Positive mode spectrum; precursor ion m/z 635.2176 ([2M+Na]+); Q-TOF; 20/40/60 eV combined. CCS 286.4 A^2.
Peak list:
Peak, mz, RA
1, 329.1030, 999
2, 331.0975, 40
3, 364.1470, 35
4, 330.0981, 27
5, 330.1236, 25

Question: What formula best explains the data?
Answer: C16H19ClN2O2
Question: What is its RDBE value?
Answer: 8
